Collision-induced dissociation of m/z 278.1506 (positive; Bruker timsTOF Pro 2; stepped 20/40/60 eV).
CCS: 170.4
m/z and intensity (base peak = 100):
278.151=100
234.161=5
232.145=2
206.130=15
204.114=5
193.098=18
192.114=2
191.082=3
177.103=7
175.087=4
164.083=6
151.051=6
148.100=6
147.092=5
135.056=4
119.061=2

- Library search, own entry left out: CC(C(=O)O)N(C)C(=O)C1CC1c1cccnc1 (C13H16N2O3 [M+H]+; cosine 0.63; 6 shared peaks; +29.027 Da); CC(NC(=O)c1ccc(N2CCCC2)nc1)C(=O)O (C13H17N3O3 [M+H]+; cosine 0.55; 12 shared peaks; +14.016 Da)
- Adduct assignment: [M+H]+
- Possible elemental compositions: C14H19N3O3 (+2.5 ppm), C8H20N7O2P (+6.2 ppm), C14H22ClF2N (+8.8 ppm), C11H23N3O3S (-9.7 ppm); 12 CHNOPSFCl formulas within 10 ppm
- Identify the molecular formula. C14H19N3O3
- Precursor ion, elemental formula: C14H20N3O3+
- Fragmentation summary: 234.161 C13H20N3O+; 206.130 C11H16N3O+; 204.114 C11H14N3O+; 193.098 C10H13N2O2+; 177.103 C10H13N2O+; 164.083 C8H10N3O+; 148.100 C9H12N2+; 147.092 C9H11N2+
- SMILES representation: CC(C(=O)O)N(C)C(=O)c1ccc(N2CCCC2)nc1
